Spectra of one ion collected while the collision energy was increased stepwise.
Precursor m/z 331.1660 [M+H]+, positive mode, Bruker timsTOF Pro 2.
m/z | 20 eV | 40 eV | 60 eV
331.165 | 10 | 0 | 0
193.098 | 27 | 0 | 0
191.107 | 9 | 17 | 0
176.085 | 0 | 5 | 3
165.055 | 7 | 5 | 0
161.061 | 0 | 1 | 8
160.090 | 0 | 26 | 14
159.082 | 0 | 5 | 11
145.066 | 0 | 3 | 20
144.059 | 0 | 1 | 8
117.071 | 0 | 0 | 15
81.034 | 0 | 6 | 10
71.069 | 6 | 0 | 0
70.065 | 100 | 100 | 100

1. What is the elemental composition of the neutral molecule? C18H22N2O4
2. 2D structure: COc1ccc(C2CCCN2C(=O)NCc2ccoc2)cc1OC
